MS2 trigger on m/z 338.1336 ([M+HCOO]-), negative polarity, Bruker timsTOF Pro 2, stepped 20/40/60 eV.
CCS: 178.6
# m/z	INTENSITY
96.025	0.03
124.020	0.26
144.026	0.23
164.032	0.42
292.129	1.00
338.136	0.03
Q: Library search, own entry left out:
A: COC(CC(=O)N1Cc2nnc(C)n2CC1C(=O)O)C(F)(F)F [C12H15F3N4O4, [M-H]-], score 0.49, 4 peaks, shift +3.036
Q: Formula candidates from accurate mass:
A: C12H18F3N3O2 (+1.0 ppm), C12H24ClN3OS (+8.7 ppm), C14H25ClFNS (-9.0 ppm), C11H24N3O2PS (+9.3 ppm); 20 CHNOPSFCl formulas within 10 ppm
Q: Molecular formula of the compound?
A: C12H18F3N3O2
Q: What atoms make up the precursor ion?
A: C13H19F3N3O4-
Q: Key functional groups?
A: lactam; urea; trifluoromethyl; prenyl
Q: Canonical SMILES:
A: C1C(NC(=O)NCC=C(C)C)CC(=O)N1CC(F)(F)F
